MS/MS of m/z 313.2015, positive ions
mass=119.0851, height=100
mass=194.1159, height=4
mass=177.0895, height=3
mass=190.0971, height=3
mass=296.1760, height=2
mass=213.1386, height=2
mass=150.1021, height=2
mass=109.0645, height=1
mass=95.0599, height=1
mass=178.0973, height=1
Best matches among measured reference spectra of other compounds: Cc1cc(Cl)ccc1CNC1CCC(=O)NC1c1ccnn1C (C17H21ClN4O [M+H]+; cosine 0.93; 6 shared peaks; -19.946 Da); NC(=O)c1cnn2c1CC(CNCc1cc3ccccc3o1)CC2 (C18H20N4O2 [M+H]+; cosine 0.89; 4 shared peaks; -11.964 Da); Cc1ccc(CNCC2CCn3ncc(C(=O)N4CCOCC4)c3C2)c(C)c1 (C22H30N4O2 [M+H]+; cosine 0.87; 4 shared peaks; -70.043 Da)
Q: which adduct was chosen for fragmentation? [M+H]+
Based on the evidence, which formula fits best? C18H24N4O
MS2 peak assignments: 194.1159 C9H14N4O+, 119.0851 C9H11+
Output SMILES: CCc1cccc(CNC2CCC(=O)NC2c2cnn(C)c2)c1
MS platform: Orbitrap ID-X
Collision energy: NCE 30
